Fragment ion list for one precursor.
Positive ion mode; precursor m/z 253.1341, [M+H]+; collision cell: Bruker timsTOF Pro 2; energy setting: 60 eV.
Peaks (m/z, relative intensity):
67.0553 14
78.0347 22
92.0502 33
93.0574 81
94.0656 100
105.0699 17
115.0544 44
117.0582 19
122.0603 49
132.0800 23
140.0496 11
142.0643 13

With [M+H]+ as the ion type, we get M = 253.1341 - 1.0073 = 252.1268.
Elemental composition C16H16N2O (+2.2 ppm, RDBE 10), picked from 13 formulas within 10 ppm.
Can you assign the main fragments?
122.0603 C7H8NO+, loss of C9H9N
115.0544 C9H7+, loss of C7H10N2O
94.0656 C6H8N+, loss of C10H9NO
93.0574 C6H7N+, loss of C10H10NO
92.0502 C6H6N+, loss of C10H11NO
Substructures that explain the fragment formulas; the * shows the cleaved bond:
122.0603 *C(=O)c1ccc(C)nc1
115.0544 *CCc1ccccc1C*
94.0656 *c1ccc(C)nc1
93.0574 *c1ccc(C)nc1
The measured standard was 2-(6-methylpyridine-3-carbonyl)-1,2,3,4-tetrahydroisoquinoline (C16H16N2O), SMILES Cc1ccc(C(=O)N2CCc3ccccc3C2)cn1.
